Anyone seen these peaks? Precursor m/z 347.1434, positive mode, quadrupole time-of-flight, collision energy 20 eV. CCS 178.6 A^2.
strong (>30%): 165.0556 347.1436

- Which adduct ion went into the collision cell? [M+H]+
- Formula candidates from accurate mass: C18H22N2O3S (+2.9 ppm), C18H22F4S (-4.9 ppm), C9H21F2N6O4P (+9.0 ppm); 79 CHNOPSFCl formulas within 10 ppm
- Identify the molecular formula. C18H22N2O3S
- What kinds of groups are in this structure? amide, methoxy, benzene ring, piperidine, thiazole
- Output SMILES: s1cc(C)nc1C1CCN(C(=O)c2cc(OC)ccc2OC)CC1
